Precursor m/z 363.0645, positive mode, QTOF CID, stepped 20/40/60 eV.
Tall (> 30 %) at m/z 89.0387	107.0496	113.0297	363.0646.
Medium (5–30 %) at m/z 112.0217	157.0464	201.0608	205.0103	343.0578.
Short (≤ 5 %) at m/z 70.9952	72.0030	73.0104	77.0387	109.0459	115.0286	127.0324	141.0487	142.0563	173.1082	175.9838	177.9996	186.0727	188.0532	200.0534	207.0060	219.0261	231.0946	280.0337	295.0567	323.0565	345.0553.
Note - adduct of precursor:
[M+H]+
Composition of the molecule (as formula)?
C14H16F2N2O3S2
Tentative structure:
Cc1nc(C)c(S(=O)(=O)N(C)Cc2ccc(OC(F)F)cc2)s1
